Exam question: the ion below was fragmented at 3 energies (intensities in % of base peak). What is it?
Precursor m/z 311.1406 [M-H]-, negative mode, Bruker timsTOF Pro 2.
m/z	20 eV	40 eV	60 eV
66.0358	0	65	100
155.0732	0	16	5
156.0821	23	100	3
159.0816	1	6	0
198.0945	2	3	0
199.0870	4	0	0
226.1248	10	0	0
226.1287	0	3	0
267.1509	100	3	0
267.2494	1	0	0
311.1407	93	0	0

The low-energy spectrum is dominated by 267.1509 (C17H19N2O-), the high-energy spectrum by 66.0358 (C4H4N-).
For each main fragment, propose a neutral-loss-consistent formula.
267.1509 C17H19N2O-; 156.0821 C11H10N-; 66.0358 C4H4N-
Anyone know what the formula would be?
C18H20N2O3
Structure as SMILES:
CC(NC(=O)c1ccc(Cn2cccc2)cc1)(C(=O)O)C1CC1
